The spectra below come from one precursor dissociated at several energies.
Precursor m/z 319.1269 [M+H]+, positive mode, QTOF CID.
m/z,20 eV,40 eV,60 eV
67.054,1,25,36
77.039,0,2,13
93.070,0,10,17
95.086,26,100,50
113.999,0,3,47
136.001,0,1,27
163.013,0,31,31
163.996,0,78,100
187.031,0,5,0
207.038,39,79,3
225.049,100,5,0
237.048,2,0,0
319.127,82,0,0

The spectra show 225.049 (C7H8F3N2O3+) as the strongest signal at low energy, with 163.996 (C5HF3NO2+) taking its place at high energy.
- Note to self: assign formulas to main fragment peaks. 225.049 C7H8F3N2O3+, 207.038 C7H6F3N2O2+, 163.996 C5HF3NO2+, 136.001 C4HF3NO+, 95.086 C7H11+, 93.070 C7H9+, 77.039 C6H5+, 67.054 C5H7+
- Which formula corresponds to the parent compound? C14H17F3N2O3
- Tentative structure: O=C(c1ncoc1C(F)(F)F)N1CCOC2(CCCCC2)C1
